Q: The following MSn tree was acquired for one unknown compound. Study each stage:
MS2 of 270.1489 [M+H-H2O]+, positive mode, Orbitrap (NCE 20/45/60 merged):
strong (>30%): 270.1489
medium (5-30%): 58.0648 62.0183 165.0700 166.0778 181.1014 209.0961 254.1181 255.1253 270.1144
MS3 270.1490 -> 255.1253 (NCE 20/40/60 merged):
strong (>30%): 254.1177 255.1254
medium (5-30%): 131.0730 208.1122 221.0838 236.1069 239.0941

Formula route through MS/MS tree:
C17H20NO2+ -(CH3)-> C16H17NO2+
Question: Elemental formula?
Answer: C17H21NO3
Question: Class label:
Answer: Amaryllidaceae alkaloids / Galanthamine-type amaryllidaceae alkaloids
Question: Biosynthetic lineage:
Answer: Alkaloids / Tyrosine alkaloids / Amarylidaceae alkaloids
Question: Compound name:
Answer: galanthamine
Question: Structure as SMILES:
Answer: COc1ccc2c3c1OC1CC(O)C=CC31CCN(C)C2
Question: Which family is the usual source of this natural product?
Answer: Amaryllidaceae
